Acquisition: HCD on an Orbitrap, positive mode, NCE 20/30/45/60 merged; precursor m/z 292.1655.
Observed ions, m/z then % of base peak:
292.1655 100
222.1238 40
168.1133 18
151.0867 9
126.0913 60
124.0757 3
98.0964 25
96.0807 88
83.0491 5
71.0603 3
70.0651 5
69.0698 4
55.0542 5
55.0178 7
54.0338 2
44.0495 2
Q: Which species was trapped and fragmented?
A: [M+H]+
Q: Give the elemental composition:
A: C15H21N3O3
Q: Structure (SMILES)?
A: C1CC2COC(c3noc(C4CC45CCOC5)n3)CN2C1
